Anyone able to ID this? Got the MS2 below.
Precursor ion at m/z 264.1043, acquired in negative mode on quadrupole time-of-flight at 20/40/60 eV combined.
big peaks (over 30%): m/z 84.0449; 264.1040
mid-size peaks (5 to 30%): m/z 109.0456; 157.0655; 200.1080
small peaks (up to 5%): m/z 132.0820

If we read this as [M-H]-, the neutral should be 264.1043 + 1.0073 = 265.1116 Da.
Of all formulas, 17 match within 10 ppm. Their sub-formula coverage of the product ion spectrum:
C14H16FNO3 +0.6 ppm, 100%
C7H16FN7OS -2.0 ppm, 100%
C7H13F2N7O2 +6.4 ppm, 100%
C12H13F2N5 -8.8 ppm, 100%
The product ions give C14H16FNO3 and C12H13F2N5 the same support; formula: C14H16FNO3 (+0.6 ppm, RDBE 7).
With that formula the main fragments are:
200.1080 C13H14NO-, loss of CHFO2
109.0456 C7H6F-, loss of C7H9NO3
84.0449 C4H6NO-, loss of C10H9FO2
Structural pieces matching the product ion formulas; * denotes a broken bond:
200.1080 *c1ccccc1CC(C)NC(=O)C1(*)CC1
109.0456 *Cc1ccccc1F
Annotated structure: 1-{[1-(2-fluorophenyl)propan-2-yl]carbamoyl}cyclopropane-1-carboxylic acid (C14H16FNO3), CC(Cc1ccccc1F)NC(=O)C1(C(=O)O)CC1
